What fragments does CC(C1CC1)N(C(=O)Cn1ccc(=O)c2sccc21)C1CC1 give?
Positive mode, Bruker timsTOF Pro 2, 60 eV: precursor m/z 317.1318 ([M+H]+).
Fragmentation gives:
low: [97.0108 109.0112 110.0191 124.0217 [C6H6NS+] 126.0015 134.0063 [C7H4NS+] 137.0060]
mid: [110.0066 192.0117 [C9H6NO2S+]]
high: [136.0222 [C7H6NS+] 152.0171 [C7H6NOS+] 164.0171 [C8H6NOS+] 165.0245 [C8H7NOS+]]
CCS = 173.4
